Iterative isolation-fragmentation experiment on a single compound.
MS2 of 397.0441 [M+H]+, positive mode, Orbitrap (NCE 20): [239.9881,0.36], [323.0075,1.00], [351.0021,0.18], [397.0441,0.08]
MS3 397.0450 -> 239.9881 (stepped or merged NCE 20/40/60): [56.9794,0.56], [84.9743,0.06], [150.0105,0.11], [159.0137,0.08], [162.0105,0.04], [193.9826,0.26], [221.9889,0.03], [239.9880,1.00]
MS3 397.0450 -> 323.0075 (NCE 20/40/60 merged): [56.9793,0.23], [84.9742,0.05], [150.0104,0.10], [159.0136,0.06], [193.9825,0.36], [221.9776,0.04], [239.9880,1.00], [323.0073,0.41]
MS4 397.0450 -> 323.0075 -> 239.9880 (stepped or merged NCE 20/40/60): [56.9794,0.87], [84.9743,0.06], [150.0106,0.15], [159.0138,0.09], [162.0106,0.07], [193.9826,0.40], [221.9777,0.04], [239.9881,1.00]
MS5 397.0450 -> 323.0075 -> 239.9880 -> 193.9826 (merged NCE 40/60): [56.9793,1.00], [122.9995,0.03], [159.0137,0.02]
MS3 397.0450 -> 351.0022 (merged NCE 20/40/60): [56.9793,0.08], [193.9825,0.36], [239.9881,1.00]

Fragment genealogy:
C17H18ClN2O3S2+ -(C3H6O2)-> C14H12ClN2OS2+
C17H18ClN2O3S2+ -(C2H6O)-> C15H12ClN2O2S2+
Question: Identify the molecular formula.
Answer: C17H17ClN2O3S2
Question: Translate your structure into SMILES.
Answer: Clc1ccccc1-c1nc(C(=O)N2CCSCC2C(=O)OCC)cs1
